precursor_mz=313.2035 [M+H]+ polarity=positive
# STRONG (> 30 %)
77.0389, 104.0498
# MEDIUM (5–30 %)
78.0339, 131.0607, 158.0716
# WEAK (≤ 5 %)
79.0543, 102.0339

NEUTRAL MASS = 312.1950
CANDIDATE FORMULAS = C18H24N4O (+3.9 ppm), C18H32S2 (+5.4 ppm), C17H28O5 (+8.2 ppm), C11H21FN10 (+8.8 ppm); 18 CHNOPSFCl formulas within 10 ppm
FORMULA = C18H24N4O
RDBE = 9
GROUPS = methoxy; secondary amine; benzene ring
NAME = (3aR,5S,6aS)-5-methoxy-N-{[4-(1H-1,2,4-triazol-1-yl)phenyl]methyl}-octahydropentalen-2-amine
SMILES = COC1CC2CC(NCc3ccc(-n4cncn4)cc3)CC2C1
INSTRUMENT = Bruker timsTOF Pro 2
COLLISION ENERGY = 60 eV
CCS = 180.0
